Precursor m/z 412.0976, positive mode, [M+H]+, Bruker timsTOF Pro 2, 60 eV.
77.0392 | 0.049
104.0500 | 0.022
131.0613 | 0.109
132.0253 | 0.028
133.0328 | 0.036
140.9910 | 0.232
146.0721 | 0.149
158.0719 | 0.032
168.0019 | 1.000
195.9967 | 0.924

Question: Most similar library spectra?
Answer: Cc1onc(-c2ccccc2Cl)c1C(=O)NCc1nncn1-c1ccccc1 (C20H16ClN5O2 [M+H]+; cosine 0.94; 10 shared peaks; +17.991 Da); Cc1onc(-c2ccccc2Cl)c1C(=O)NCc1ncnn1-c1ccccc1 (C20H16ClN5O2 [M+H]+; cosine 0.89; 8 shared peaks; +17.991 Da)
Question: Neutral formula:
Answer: C20H15ClFN5O2
Question: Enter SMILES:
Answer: Cc1onc(-c2c(F)cccc2Cl)c1C(=O)NCc1nncn1-c1ccccc1
